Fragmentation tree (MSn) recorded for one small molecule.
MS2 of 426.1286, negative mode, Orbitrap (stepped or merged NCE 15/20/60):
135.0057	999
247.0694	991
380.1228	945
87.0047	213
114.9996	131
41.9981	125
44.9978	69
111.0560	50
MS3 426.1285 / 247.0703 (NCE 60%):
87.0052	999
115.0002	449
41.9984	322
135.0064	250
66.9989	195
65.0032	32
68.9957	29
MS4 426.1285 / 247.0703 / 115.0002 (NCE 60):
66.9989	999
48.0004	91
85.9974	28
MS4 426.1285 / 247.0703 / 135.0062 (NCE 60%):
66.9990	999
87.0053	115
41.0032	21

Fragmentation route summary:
C19H19F3N3O5-, minus C9H9NO3 gives C10H10F3N2O2-, minus C5H9FN2O gives C5HF2O-
C19H19F3N3O5-, minus C9H9NO3 gives C10H10F3N2O2-, minus C5H8N2O gives C5H2F3O-
adduct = [M+HCOO]-
formula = C18H18F3N3O3
smiles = Cc1ccc(NC(=O)N2CCN(C(=O)c3ccoc3C(F)(F)F)CC2)cc1
